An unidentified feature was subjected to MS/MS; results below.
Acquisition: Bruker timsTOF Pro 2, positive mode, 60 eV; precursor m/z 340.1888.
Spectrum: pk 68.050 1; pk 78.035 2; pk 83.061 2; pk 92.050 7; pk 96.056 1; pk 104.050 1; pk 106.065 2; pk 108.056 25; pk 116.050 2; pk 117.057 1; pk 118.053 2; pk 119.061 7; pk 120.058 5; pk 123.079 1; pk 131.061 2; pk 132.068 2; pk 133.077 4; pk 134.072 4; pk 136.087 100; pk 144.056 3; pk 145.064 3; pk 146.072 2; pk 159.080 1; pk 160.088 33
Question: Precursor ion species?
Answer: [M+H]+
Question: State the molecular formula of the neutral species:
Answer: C17H21N7O
Question: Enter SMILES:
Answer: Cc1cc(C(=O)NCCc2nnc3n2CCC3)c2c(C)nn(C)c2n1
